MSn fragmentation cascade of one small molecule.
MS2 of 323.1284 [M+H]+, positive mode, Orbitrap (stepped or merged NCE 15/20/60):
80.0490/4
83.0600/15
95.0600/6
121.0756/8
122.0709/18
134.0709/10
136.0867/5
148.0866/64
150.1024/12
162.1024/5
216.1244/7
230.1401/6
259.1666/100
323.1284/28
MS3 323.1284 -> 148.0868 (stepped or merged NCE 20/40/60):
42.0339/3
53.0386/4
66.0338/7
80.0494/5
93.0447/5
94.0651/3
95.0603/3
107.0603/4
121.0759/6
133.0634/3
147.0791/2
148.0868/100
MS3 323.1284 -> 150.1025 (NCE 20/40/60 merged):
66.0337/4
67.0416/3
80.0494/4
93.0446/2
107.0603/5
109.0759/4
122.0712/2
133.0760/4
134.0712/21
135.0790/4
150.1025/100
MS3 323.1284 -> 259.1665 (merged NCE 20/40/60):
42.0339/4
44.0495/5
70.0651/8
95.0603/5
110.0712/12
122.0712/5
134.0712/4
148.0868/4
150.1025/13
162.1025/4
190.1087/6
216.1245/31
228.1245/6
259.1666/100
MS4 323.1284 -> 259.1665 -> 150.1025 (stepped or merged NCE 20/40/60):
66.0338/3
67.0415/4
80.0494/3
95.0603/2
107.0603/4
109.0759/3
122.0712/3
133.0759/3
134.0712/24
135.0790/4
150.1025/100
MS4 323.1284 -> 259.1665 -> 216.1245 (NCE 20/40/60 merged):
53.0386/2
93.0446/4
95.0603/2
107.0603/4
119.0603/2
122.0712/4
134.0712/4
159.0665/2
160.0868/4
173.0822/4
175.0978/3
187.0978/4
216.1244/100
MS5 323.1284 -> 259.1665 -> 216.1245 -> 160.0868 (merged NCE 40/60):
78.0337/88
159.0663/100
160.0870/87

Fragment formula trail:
C13H19N6O2S+ -(C5H9N3O2S)-> C8H10N3+
C13H19N6O2S+ -(C5H7N3O2S)-> C8H12N3+
FORMULA: C13H18N6O2S
SMILES: Cc1ccc(N2CC(N(C)S(=O)(=O)c3nccn3C)C2)nn1
